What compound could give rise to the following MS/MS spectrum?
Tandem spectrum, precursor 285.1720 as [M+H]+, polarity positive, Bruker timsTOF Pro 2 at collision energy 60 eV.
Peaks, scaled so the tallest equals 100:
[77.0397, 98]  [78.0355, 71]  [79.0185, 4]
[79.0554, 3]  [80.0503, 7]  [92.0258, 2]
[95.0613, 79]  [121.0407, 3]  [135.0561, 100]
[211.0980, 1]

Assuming [M+H]+, subtracting the adduct gives 285.1720 - 1.0073 = 284.1647 Da for the neutral.
Formula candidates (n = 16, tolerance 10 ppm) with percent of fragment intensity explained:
C13H21FN4O2 -0.5 ppm, 100%
C14H25N2O2P -2.3 ppm, 100%
C16H20N4O +3.6 ppm, 100%
C10H22F2N4O3 -4.5 ppm, 100%
C13H24N4OS -8.3 ppm, 100%
Tie-break: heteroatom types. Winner C16H20N4O (+3.6 ppm, RDBE 9); runner-up C13H21FN4O2 needs more element kinds.
Fragment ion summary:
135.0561 C7H7N2O+, loss of C9H14N2
95.0613 C5H7N2+, loss of C11H14N2O
80.0503 C5H6N+, loss of C11H15N3O
78.0355 C5H4N+, loss of C11H17N3O
Structural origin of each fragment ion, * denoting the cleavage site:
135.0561 *C(=O)c1cc(C2CC2)n(*)n1
95.0613 *Nc1ccccn1
80.0503 *c1ccccn1
78.0355 *c1ccccn1
We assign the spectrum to 1-tert-butyl-5-cyclopropyl-N-(pyridin-2-yl)-1H-pyrazole-3-carboxamide, formula C16H20N4O, SMILES CC(C)(C)n1nc(C(=O)Nc2ccccn2)cc1C1CC1.
